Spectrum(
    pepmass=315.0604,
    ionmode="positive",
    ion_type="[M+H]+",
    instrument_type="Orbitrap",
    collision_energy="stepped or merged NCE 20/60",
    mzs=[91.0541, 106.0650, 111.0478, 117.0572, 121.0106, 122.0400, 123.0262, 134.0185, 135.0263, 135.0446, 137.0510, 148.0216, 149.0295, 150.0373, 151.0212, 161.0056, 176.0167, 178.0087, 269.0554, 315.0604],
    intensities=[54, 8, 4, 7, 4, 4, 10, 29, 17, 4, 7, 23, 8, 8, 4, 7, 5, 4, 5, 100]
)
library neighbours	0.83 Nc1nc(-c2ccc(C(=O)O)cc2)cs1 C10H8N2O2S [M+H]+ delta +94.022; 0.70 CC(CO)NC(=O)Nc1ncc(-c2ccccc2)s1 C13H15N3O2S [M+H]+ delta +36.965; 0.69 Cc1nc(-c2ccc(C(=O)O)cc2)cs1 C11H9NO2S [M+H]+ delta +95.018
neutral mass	314.0525
formula	C16H11FN2O2S
fragments	269.0554 C15H10FN2S+; 176.0167 C9H6NOS+
neutral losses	CH2O2 (formic acid (or H2O + CO)) to 269.0554
smiles	O=C(O)c1cccc(-c2csc(Nc3ccccc3F)n2)c1
name	NF-kappaBeta activator 1
